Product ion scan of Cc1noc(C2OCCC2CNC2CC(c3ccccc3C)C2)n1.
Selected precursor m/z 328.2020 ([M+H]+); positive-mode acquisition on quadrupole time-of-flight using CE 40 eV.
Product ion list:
145.1017 -- 1.00 (C11H13+); 105.0703 -- 0.56 (C8H9+)
130.0782 -- 0.52 (C10H10+); 117.0703 -- 0.40 (C9H9+)
91.0547 -- 0.16 (C7H7+); 143.0857 -- 0.14 (C11H11+)
129.0702 -- 0.14 (C10H9+); 115.0550 -- 0.10 (C9H7+)
128.0624 -- 0.08 (C10H8+); 167.0821 -- 0.08 (C8H11N2O2+)
69.0453 -- 0.05 (C3H5N2+); 103.0547 -- 0.04 (C8H7+)
77.0393 -- 0.02 (C6H5+)
